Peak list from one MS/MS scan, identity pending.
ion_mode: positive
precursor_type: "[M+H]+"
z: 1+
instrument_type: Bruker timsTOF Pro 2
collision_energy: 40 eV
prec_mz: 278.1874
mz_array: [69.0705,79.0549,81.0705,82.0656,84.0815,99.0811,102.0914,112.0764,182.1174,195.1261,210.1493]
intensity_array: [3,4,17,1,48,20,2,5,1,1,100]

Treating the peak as [M+H]+ leaves a neutral of 278.1874 - 1.0073 = 277.1801 Da.
formula_candidates=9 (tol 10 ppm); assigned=C15H23N3O2; error=+4.0 ppm; rdbe=6
Fragment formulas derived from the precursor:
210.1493 C12H20NO2+, loss of C3H4N2
112.0764 C6H10NO+, loss of C9H14N2O
99.0811 C6H11O+, loss of C9H13N3O
84.0815 C5H10N+, loss of C10H14N2O2
81.0705 C6H9+, loss of C9H15N3O2
79.0549 C6H7+, loss of C9H17N3O2
Matched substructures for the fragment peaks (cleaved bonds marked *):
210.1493 *CC1CCCN1C(=O)C1(C)CCOCC1
112.0764 *CC1CCCN1C(*)=O
99.0811 *C1(C)CCOCC1
84.0815 *CC1CCCN1*
Candidate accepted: CC1(C(=O)N2CCCC2Cn2cccn2)CCOCC1, C15H23N3O2.
Isomers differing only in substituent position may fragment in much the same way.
